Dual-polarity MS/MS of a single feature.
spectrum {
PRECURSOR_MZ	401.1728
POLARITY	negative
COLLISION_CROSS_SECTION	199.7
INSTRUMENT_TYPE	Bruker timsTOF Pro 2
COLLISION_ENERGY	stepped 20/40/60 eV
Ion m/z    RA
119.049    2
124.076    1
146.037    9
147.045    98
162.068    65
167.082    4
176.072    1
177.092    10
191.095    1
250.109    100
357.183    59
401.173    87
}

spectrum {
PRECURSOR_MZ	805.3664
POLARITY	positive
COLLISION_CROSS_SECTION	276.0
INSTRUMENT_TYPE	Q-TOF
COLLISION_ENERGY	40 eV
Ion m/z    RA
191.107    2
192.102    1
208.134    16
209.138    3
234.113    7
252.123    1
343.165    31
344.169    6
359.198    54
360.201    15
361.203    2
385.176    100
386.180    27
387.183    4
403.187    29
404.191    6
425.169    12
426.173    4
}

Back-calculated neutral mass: 402.1801 from 401.1728 as [M-H]-; 402.1796 from 805.3664 as [2M+H]+.
State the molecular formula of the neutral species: C21H26N2O6. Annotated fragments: from the [2M+H]+ precursor, 403.187 C21H27N2O6+; 385.176 C21H25N2O5+; 359.198 C20H27N2O4+; 343.165 C19H23N2O4+; 208.134 C12H18NO2+. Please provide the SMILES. COc1cc2c(cc1OC)C(CC(=O)O)N(C(=O)CCc1c(C)noc1C)CC2.
